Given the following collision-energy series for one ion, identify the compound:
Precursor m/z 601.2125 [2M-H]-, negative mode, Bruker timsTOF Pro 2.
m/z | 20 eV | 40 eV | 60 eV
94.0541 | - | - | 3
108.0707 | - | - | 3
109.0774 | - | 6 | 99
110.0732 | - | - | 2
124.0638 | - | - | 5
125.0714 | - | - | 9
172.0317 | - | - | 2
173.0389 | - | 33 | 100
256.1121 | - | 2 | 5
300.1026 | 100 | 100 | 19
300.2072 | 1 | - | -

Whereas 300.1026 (C12H18N3O4S-) is the most intense fragment under gentle conditions, 173.0389 (C6H9N2O2S-) prevails under harsh ones.
Product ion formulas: 300.1026 C12H18N3O4S-, 173.0389 C6H9N2O2S-, 109.0774 C6H9N2-. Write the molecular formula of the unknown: C12H19N3O4S. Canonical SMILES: CC(C)c1nc(S(=O)(=O)N2C(C)CCC2C(=O)O)c[nH]1.
